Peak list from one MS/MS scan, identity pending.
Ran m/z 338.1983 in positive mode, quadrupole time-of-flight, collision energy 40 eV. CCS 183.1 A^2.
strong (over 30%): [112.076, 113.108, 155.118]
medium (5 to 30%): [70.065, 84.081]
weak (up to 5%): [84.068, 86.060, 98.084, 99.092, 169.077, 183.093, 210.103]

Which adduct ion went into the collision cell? [M+H]+
Which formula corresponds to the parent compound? C19H23N5O
Functional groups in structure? amide, tertiary amine, aniline nitrogen, nitrile, benzene ring, pyridine, piperazine
Proposed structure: CC(=O)N1CCN(CCNc2c(C#N)cnc3c(C)cccc23)CC1
